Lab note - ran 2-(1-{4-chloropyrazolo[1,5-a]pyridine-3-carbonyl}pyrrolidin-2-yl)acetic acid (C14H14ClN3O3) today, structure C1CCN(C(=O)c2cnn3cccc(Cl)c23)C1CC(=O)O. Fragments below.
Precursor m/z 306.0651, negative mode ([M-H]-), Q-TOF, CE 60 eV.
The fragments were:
strong (>30%): 115.029 [C7H3N2-] 151.006 [C7H4ClN2-]
medium (5-30%): 157.028
weak (<5%): 87.026 88.019 90.011 114.021 [C4H4NO3-] 129.034 170.035 [C9H4N3O-]
CCS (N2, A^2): 171.4
